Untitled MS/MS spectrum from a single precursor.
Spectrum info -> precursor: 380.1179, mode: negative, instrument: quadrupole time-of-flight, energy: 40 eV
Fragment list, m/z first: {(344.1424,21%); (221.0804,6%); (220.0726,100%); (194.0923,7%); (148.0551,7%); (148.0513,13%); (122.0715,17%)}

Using [M+Cl]-, the arithmetic 380.1179 - 34.9694 gives 345.1485 Da for M.
Candidate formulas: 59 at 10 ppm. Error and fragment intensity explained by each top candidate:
C16H22F3N3S -0.4 ppm, 100%
C18H20FN3O3 -1.1 ppm, 100%
C11H17F2N9O2 +3.4 ppm, 100%
Fragment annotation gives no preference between C18H20FN3O3 and C16H22F3N3S; C18H20FN3O3 is the formula (-1.1 ppm, RDBE 10).
Main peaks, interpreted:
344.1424 C18H19FN3O3-, loss of hydrogen chloride (ClH)
220.0726 C10H10N3O3-, loss of C8H10ClF
194.0923 C9H12N3O2-, loss of C9H8ClFO
148.0513 C7H6N3O-, loss of C11H14ClFO2
122.0715 C6H8N3-, loss of C12H12ClFO3
Each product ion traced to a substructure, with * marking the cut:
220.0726 *C(=O)Nc1n[nH]c(C(=O)OCC)c1C1CC1
194.0923 *Nc1n[nH]c(C(=O)OCC)c1C1CC1
122.0715 *Nc1n[nH]c(*)c1C1CC1
Identified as CCOC(=O)c1[nH]nc(NC(=O)C(C)c2cccc(F)c2)c1C1CC1 (molecular formula C18H20FN3O3).
